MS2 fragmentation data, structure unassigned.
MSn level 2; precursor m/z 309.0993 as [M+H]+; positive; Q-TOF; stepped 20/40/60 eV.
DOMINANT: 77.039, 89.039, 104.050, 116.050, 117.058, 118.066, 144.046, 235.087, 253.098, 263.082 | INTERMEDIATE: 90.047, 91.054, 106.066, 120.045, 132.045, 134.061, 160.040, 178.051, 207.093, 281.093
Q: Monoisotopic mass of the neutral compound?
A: 308.0909
Q: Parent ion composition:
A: C16H13N4O3+
Q: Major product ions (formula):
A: 104.050 C7H6N+; 89.039 C7H5+; 77.039 C6H5+
Q: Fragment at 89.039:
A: C7H5+
Q: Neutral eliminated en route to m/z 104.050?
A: C9H7N3O3
Q: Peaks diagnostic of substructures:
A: 77.039 = phenyl
Q: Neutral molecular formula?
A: C16H12N4O3
Q: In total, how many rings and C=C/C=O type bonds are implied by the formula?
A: 13
Q: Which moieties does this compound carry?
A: carboxylic acid; amide; benzene ring
Q: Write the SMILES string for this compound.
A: c1c(C(=O)Nc2cccc(C(=O)O)c2)nnn1-c1ccccc1
